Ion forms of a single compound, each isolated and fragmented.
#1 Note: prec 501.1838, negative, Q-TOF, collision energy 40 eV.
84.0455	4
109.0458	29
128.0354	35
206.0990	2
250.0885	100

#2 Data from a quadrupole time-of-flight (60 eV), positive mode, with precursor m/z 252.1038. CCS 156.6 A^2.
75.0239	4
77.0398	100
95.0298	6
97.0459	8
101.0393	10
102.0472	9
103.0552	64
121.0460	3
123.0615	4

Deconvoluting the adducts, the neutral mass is 251.0955 from 501.1838 as [2M-H]-; 251.0965 from 252.1038 as [M+H]+.
FORMULA: C13H14FNO3
FRAGMENTS: from the [M+H]+ precursor, 123.0615 C8H8F+, 121.0460 C8H6F+, 97.0459 C6H6F+, 95.0298 C6H4F+
SMILES: O=C(O)C1CC1C(=O)NCCc1cccc(F)c1
